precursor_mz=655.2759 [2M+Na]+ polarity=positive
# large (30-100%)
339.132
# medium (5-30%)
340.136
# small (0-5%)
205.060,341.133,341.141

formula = C17H20N2O4
groups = amide, methoxy, benzene ring, furan
smiles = COc1ccccc1C(C)NC(=O)CCNC(=O)c1ccco1
name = 3-[(furan-2-yl)formamido]-N-[1-(2-methoxyphenyl)ethyl]propanamide
instrument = Bruker timsTOF Pro 2
collision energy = 60 eV
ccs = 247.8
